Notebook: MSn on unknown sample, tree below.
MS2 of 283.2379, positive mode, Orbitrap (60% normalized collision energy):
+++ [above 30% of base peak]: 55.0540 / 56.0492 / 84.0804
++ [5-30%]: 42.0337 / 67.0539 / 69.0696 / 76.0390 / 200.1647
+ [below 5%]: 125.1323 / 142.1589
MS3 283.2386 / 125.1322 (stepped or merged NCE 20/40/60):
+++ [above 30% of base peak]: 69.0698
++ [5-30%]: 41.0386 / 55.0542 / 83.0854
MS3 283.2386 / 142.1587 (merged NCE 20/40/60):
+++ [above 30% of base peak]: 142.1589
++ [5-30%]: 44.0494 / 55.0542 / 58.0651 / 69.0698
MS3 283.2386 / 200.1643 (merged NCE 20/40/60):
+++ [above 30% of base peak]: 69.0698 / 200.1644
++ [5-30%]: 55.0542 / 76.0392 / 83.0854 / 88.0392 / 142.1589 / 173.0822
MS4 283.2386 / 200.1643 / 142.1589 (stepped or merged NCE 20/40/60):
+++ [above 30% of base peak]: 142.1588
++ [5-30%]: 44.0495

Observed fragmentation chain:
C16H31N2O2+, minus C7H14N2O2 gives C9H17+
C16H31N2O2+, minus C7H11NO2 gives C9H20N+
C16H31N2O2+, minus C5H9N gives C11H22NO2+, minus C2H2O2 gives C9H20N+
Question: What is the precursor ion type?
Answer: [M+H]+
Question: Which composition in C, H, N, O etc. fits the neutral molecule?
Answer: C16H30N2O2
Question: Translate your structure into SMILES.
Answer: C1(C)(C)CCC(C)(C)N(C(=O)COC2CCNCC2)C1
